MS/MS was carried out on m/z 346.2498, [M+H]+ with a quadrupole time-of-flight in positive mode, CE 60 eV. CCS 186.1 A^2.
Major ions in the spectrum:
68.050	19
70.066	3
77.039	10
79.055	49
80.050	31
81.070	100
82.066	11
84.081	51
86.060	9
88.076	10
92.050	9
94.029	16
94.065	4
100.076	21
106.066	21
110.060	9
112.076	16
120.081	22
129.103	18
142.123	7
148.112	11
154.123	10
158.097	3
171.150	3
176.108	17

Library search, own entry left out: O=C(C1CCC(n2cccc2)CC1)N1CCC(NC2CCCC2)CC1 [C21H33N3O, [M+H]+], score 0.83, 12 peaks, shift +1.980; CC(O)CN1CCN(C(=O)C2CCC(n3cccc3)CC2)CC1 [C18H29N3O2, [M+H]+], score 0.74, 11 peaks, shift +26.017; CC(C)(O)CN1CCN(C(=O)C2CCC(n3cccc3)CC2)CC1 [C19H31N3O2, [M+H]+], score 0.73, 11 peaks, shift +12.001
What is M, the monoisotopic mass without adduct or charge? 345.2416
Empirical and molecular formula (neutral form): C20H31N3O2
Product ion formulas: 84.081 C5H10N+, 81.070 C6H9+, 79.055 C6H7+
Peaks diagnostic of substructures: 100.076 = methylene-morpholinium
Molecular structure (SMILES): CC1CN(C(=O)C2CCC(n3cccc3)CC2)CC1N1CCOCC1
What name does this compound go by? 4-{4-methyl-1-[4-(1H-pyrrol-1-yl)cyclohexanecarbonyl]pyrrolidin-3-yl}morpholine
